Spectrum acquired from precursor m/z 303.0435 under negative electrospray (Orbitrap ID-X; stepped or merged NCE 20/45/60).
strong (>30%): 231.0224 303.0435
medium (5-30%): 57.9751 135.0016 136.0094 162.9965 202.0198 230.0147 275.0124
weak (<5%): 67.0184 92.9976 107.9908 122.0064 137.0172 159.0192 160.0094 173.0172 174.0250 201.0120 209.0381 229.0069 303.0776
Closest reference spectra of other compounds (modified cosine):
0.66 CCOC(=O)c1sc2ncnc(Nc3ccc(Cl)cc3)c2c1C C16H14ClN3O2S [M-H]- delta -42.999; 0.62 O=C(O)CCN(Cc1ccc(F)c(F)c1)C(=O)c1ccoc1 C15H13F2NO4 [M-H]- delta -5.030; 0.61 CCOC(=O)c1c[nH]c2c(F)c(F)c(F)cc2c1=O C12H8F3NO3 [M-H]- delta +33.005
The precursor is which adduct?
[M-H]-
What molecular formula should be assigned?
C14H12N2O4S
Which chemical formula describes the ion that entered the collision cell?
C14H11N2O4S-
Peak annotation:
231.0224 C11H7N2O2S-, 230.0147 C11H6N2O2S-, 162.9965 C7H3N2OS-, 136.0094 C6H4N2S-, 135.0016 C6H3N2S-
Write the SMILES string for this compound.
CCOC(=O)c1sc(NC(=O)c2ccco2)c(C#N)c1C
